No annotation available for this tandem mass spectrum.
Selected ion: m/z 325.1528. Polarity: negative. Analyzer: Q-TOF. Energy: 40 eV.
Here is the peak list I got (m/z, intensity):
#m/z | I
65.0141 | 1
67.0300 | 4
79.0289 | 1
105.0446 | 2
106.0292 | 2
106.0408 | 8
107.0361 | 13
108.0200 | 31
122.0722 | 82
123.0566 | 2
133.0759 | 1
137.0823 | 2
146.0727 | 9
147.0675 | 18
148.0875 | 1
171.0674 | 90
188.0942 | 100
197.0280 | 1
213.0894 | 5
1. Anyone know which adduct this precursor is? [M-H]-
2. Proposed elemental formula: C15H18N8O
3. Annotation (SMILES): Cc1cc(C)nc(-n2nccc2NC(=O)NCCn2cccn2)n1
4. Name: 3-[1-(4,6-dimethylpyrimidin-2-yl)-1H-pyrazol-5-yl]-1-[2-(1H-pyrazol-1-yl)ethyl]urea
